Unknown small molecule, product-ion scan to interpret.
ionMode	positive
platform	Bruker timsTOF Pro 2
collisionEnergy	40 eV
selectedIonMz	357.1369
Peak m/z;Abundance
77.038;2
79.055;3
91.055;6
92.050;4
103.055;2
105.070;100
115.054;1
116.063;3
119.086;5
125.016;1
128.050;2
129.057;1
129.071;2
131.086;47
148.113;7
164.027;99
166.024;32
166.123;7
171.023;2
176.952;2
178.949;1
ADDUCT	[M+H]+
FORMULA	C20H21ClN2O2
GROUPS	amide; alcohol; benzene ring; indole; aryl chloride
SMILES	Cc1cccc(CC(CO)NC(=O)Cc2c[nH]c3ccc(Cl)cc23)c1
